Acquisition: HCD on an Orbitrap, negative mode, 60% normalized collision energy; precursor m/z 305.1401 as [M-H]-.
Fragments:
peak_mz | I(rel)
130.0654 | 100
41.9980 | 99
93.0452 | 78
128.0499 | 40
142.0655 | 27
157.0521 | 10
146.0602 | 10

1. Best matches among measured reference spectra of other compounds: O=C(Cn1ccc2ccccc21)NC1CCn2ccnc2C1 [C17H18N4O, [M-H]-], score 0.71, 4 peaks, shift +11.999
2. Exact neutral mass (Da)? 306.1481
3. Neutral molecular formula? C18H18N4O
4. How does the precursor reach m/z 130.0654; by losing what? C9H9N3O
5. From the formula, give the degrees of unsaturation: 12
6. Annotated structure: O=C(Cc1c[nH]c2ccccc12)NC1CN(c2ccccn2)C1
